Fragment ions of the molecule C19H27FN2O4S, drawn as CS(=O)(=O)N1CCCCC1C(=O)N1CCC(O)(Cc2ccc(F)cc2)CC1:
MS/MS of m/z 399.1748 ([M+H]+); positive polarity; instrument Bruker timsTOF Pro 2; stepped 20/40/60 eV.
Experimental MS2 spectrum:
162.0591 100 C6H12NO2S+
381.1645 37 C19H26FN2O3S+
84.0817 21 C5H10N+
175.0924 7 C12H12F+
399.1751 5 C19H28FN2O4S+
109.0455 5 C7H6F+
219.0811 4
192.1191 3 C12H15FN+
Collision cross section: 192.1
